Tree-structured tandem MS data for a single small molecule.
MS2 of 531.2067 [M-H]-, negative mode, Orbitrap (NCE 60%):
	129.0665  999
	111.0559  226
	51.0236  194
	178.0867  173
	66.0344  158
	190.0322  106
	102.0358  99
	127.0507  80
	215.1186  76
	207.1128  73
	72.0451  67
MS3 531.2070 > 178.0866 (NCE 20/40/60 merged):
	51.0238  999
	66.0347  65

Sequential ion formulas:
C26H32FN4O5S- -(C16H20FN3O3S)-> C10H12NO2-
1. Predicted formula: C26H33FN4O5S
2. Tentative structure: Cc1ncsc1-c1ccc(CNC(=O)C2CC(O)CN2C(=O)C(NC(=O)C2(F)CC2)C(C)(C)C)c(O)c1
